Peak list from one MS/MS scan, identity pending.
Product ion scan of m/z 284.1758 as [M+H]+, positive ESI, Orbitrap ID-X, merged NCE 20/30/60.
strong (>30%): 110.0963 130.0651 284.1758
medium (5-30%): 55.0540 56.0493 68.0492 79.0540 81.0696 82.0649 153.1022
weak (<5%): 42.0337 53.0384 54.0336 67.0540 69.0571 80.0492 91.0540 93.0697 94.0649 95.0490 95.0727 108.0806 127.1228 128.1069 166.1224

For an [M+H]+ ion, the uncharged species has mass 284.1758 - 1.0073 = 283.1685 Da.
5 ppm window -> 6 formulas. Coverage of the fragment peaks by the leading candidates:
C17H21N3O +0.2 ppm, 100%
C7H19F2N9O +1.6 ppm, 90%
C14H22FN3O2 -3.8 ppm, 75%
C12H21F4N3 +4.8 ppm, 52%
Going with C17H21N3O here - most fragments fit it, +0.2 ppm off, RDBE 9.
Proposed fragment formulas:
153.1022 C8H13N2O+, loss of C9H9N
130.0651 C9H8N+, loss of C8H14N2O; indolylmethyl (quinolinium)
110.0963 C7H12N+, loss of C10H10N2O
82.0649 C5H8N+, loss of C12H14N2O
81.0696 C6H9+, loss of C11H13N3O
Note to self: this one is O=C(Cc1c[nH]c2ccccc12)NC1CN2CCC1CC2, C17H21N3O.
Note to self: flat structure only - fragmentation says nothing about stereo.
